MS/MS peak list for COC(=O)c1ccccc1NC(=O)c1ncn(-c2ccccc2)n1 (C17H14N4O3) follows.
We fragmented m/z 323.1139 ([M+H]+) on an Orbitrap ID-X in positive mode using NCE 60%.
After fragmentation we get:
large (> 30 %): [190.061 / 146.023]
medium (5–30 %): [90.033 / 117.044]
small (≤ 5 %): [291.089 / 95.049 / 172.051]
